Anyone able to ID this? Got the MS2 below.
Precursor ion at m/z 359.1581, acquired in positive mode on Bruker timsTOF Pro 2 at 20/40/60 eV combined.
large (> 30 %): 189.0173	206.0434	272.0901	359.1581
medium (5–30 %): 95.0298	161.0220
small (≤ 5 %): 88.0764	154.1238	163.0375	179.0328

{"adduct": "[M+H]+", "formula": "C17H21F3N2O3", "smiles": "O=C(NC1CCCC1N1CCC(O)C1)c1cccc(OC(F)(F)F)c1"}
